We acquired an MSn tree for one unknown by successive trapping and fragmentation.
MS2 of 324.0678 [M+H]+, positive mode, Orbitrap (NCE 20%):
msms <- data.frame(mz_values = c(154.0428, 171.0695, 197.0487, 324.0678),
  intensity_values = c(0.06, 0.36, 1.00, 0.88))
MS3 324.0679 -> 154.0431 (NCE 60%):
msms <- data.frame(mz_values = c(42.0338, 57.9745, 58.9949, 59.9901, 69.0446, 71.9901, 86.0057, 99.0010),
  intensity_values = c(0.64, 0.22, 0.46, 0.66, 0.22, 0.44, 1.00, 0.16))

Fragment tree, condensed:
C13H15ClN5OS+ -(C7H7ClN2O)-> C6H8N3S+
So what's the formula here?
C13H14ClN5OS
What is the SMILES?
Cc1nnc(N2CC(NC(=O)Nc3cccc(Cl)c3)C2)s1
